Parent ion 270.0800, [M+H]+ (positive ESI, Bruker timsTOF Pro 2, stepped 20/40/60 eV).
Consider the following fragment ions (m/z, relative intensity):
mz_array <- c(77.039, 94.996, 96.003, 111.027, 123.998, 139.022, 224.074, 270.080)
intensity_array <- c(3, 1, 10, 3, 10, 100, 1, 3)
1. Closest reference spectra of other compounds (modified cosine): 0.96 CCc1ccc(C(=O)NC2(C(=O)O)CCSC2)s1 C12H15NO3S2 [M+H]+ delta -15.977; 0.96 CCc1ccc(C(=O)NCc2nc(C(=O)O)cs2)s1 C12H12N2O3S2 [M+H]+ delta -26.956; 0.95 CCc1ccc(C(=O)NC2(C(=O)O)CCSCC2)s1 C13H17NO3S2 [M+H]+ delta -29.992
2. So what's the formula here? C12H15NO4S
3. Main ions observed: 139.022 C7H7OS+; 123.998 C6H4OS+; 96.003 C5H4S+
4. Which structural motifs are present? carboxylic acid, amide, morpholine, thiophene
5. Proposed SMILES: CCc1ccc(C(=O)N2CCOC(C(=O)O)C2)s1
